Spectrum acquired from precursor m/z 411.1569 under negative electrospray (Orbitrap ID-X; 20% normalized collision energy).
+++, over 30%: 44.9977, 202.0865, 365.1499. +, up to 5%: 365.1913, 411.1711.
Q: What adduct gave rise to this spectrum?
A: [M+HCOO]-
Q: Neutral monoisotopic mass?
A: 366.1580
Q: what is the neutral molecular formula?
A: C21H22N2O4
Q: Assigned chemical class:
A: Organoheterocyclic compounds / Indoles and derivatives
Q: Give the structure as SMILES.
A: COc1cc2c(cc1C(=O)NCCc1c[nH]c3ccccc13)OCCCO2
